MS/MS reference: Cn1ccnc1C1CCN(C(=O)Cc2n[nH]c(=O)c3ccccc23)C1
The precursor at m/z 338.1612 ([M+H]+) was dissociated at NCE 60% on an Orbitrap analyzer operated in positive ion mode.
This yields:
187.0502 , 21 C10H7N2O2+
159.0552 , 39 C9H7N2O+
152.1181 , 80 C8H14N3+
132.0444 , 2
131.0604 , 4 C8H7N2+
131.0491 , 7
123.0916 , 100 C7H11N2+
121.0760 , 11 C7H9N2+
109.0759 , 7 C6H9N2+
103.0541 , 33
95.0603 , 31 C5H7N2+
83.0603 , 29 C4H7N2+
70.0650 , 10 C4H8N+
